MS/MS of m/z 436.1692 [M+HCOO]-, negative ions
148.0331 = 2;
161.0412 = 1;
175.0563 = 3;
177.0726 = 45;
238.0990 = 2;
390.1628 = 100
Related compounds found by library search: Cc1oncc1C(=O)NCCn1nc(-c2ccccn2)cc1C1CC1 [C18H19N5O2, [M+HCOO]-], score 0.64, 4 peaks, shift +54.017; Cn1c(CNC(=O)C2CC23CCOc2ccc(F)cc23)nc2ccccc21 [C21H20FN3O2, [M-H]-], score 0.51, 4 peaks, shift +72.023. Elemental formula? C23H22FN3O2. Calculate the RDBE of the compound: 14. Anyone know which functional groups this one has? amide, benzene ring, imidazole, aryl fluoride. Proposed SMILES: O=C(NCc1cccc(Cn2ccnc2)c1)C1CC12CCOc1ccc(F)cc12. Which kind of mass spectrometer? Bruker timsTOF Pro 2. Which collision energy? stepped 20/40/60 eV. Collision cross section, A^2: 201.3.
